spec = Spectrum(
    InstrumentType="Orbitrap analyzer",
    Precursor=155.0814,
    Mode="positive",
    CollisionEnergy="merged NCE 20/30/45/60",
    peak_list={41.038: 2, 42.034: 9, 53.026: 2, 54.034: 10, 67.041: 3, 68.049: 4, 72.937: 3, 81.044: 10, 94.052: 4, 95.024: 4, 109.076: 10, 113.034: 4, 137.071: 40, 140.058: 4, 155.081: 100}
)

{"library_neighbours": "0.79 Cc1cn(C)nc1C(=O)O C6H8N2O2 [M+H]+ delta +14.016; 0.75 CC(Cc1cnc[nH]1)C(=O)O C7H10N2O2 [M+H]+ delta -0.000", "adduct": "[M+H]+", "formula": "C7H10N2O2", "precursor_ion": "C7H11N2O2+", "fragments": "140.058 C6H8N2O2+; 137.071 C7H9N2O+; 109.076 C6H9N2+; 95.024 C4H3N2O+; 81.044 C4H5N2+", "neutral_losses": "CH3 (a methyl radical) to 140.058, H2O (water) to 137.071, CH2O2 (formic acid (or H2O + CO)) to 109.076", "smiles": "CCc1cc(C(=O)O)nn1C", "name": "5-ethyl-1-methyl-1H-pyrazole-3-carboxylic acid"}
